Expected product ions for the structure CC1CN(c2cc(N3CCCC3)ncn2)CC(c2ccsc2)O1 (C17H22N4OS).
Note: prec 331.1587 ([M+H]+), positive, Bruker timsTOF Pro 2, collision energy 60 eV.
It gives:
over 30% | 107.0609 121.0764 135.0671 177.1142
5 to 30% | 109.0687 161.1082 163.1013 175.0982 178.1218 203.1292 205.1456 289.1122 329.1434 331.1592
